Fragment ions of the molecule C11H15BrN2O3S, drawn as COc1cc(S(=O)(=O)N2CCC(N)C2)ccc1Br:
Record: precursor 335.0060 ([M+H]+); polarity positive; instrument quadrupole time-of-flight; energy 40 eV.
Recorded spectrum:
peakList = {184.9602: (100, "C7H6BrO+"), 154.9497: (39, "C6H4Br+"), 169.9364: (18, "C6H3BrO+"), 212.9671: 16, 78.0472: (16, "C6H6+"), 156.9644: (9, "C6H6Br+"), 248.9221: (8, "C7H6BrO3S+"), 77.0396: (8, "C6H5+"), 182.9557: 3}
